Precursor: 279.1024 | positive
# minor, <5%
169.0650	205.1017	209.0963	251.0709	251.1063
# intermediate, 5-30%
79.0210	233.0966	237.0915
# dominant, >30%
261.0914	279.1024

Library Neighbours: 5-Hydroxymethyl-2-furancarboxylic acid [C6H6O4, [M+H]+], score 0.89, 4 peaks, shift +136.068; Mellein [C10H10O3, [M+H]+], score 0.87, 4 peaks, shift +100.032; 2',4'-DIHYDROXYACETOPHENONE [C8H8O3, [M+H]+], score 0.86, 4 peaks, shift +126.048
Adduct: [M+H]+
Formula: C18H14O3
Name: Dihydrotanshinone I
Smiles: Cc1cccc2c3c(ccc12)C1=C(C(=O)C3=O)C(C)CO1
Main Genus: Salvia
Instrument: Orbitrap ID-X
Collision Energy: NCE 20%
